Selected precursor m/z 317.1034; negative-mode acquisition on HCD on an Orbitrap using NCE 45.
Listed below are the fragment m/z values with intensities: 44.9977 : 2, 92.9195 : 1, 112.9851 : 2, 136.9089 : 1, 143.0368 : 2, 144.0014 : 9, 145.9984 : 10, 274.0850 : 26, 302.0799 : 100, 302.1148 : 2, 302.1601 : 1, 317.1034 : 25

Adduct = [M-H]-
Formula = C18H14N4O2
Smiles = COc1cccc(-c2cc(=O)n3[nH]c(-c4ccccc4)nc3n2)c1
